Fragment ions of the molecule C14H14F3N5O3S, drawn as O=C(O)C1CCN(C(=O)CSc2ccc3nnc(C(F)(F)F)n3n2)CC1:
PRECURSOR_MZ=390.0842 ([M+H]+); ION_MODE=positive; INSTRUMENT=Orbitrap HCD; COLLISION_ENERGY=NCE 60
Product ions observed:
67.0539 12 C5H7+
82.0648 100 C5H8N+
84.0805 16 C5H10N+
110.0599 10 C6H8NO+
112.0755 6 C6H10NO+
114.0370 21 C5H8NS+
127.0626 44
128.0705 14 C6H10NO2+
156.0655 6 C7H10NO3+
160.0427 19 C6H10NO2S+
202.0536 4
242.0623 4
